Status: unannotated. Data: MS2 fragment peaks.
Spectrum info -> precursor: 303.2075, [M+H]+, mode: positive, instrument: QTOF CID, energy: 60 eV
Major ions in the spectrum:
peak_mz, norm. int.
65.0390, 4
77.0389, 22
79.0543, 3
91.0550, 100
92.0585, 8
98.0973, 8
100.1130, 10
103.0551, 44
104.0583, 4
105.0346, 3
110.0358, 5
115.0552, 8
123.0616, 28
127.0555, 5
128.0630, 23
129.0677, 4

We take [M+H]+, so the intact neutral weighs 303.2075 - 1.0073 = 302.2002 Da.
Accurate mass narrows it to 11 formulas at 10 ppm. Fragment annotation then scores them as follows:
C11H26N8S +0.4 ppm, 51%
C18H26N2O2 +2.6 ppm, 84%
C11H23FN8O +7.7 ppm, 73%
C13H24F2N6 -9.4 ppm, 71%
Result: C18H26N2O2 explains the most MS/MS signal at +2.6 ppm, RDBE 7.
Going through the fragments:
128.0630 C10H8+, loss of C8H19N2O2
115.0552 C9H7+, loss of C9H20N2O2
103.0551 C8H7+, loss of C10H20N2O2
100.1130 C6H14N+, loss of C12H13NO2
98.0973 C6H12N+, loss of C12H15NO2
91.0550 C7H7+, loss of C11H20N2O2
77.0389 C6H5+, loss of C12H22N2O2; phenyl
Explained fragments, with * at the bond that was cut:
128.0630 *C1CC(*)(c2ccccc2)C1
100.1130 *N1CCCCCC1
98.0973 *N1CCCCCC1
77.0389 *c1ccccc1
Our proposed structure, O=C(NC1CC(CO)(c2ccccc2)C1)N1CCCCCC1, matches the formula C18H26N2O2.
